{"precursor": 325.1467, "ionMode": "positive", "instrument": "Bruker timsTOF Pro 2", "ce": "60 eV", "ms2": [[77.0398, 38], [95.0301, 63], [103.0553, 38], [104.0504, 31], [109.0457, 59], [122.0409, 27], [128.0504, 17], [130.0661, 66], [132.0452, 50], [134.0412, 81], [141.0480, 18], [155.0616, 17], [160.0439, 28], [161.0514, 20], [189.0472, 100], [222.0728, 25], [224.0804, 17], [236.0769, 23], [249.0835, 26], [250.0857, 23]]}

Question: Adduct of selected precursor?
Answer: [M+H]+
Question: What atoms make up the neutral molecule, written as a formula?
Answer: C18H17FN4O
Question: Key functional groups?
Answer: amide; secondary amine; benzene ring; pyrazole; aryl fluoride
Question: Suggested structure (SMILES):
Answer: CNCc1cccc(NC(=O)c2ccn(-c3ccc(F)cc3)n2)c1
